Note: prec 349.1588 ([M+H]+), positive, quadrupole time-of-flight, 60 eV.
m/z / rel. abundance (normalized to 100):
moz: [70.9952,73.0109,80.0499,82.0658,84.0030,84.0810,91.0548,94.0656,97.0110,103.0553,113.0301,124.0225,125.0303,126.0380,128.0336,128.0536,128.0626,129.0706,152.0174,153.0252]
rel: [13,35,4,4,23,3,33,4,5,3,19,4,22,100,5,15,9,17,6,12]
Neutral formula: C18H24N2O3S. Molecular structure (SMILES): COC(C)c1nc(C)c(C(=O)NC(C)C(O)Cc2ccccc2)s1.
